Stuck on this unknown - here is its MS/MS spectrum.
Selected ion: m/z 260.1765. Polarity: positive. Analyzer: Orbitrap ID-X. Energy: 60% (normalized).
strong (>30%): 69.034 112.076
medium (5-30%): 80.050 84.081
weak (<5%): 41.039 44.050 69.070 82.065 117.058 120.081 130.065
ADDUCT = [M+H]+
PRECURSOR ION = C15H22N3O+
FORMULA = C15H21N3O
RDBE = 7
SMILES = O=C1CCCN1CCN1CCCC1c1cccnc1
NAME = 1-{2-[2-(pyridin-3-yl)pyrrolidin-1-yl]ethyl}pyrrolidin-2-one
